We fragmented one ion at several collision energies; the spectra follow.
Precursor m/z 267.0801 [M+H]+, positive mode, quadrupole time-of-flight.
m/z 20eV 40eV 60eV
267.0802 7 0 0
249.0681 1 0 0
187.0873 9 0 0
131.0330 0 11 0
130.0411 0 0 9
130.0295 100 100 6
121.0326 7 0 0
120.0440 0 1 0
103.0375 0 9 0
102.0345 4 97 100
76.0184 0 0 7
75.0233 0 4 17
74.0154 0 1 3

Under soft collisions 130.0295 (C8H4NO+) leads; under hard collisions 102.0345 (C7H4N+) leads.
FRAGMENTS	130.0295 C8H4NO+, 102.0345 C7H4N+, 75.0233 C6H3+
FORMULA	C12H14N2O3S
SMILES	CC(CS(C)(=O)=O)NC(=O)c1ccc(C#N)cc1
